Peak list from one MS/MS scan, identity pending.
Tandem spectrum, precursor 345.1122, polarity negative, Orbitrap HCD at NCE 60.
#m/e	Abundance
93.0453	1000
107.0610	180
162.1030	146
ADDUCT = [M-H]-
FORMULA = C17H19ClN4O2
SMILES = COc1cc(NC(=O)N2CCN(c3ccncc3)CC2)ccc1Cl
